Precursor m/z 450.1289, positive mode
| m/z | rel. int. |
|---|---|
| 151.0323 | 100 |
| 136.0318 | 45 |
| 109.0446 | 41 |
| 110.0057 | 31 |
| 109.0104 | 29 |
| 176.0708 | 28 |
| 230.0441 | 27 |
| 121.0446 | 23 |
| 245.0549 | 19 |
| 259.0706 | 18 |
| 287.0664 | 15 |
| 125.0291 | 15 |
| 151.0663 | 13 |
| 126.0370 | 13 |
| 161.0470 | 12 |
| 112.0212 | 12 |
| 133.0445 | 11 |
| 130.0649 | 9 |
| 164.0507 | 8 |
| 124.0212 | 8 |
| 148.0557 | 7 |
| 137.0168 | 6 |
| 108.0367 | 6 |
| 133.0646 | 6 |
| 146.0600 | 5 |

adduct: [M+H]+
formula: C24H20FN3O3S
precursor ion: C24H21FN3O3S+
smiles: c1cc(OCC(=O)N2N=C(c3cccs3)CC2c2ccc(F)cc2)c2c(c1)C(=O)NCC2
instrument: Orbitrap ID-X
collision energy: NCE 60%
